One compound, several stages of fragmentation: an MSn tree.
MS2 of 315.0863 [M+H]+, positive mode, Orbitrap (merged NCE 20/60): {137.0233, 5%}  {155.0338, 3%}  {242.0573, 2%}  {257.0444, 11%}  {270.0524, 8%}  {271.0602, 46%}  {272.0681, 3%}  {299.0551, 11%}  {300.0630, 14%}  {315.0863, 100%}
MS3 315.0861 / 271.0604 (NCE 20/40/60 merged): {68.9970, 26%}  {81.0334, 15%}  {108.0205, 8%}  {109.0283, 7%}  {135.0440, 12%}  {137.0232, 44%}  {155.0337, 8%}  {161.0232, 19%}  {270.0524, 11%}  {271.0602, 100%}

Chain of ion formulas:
C17H15O6+, minus C2H4O gives C15H11O5+
{"formula": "C17H14O6", "smiles": "COc1cc(OC)c2c(=O)cc(-c3ccc(O)c(O)c3)oc2c1", "name": "5,7-Dimethoxyluteolin"}
